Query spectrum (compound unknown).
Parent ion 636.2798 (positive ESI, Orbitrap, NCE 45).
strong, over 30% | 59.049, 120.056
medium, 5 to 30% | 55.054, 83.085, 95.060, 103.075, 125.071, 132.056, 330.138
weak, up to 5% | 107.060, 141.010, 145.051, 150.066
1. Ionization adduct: [M]+
2. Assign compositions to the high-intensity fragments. 120.056 C6H6N3+; 103.075 C5H11O2+; 95.060 C5H7N2+; 59.049 C3H7O+; 55.054 C4H7+
3. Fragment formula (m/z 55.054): C4H7+
4. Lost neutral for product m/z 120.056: C24H37ClN2O8
5. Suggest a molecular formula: C30H43ClN5O8+
6. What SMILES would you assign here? COCCOCCOCCOCCOC(=O)OC[n+]1ccc(NC(=NCCCCCCOc2ccc(Cl)cc2)NC#N)cc1
7. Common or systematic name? Teglarinad
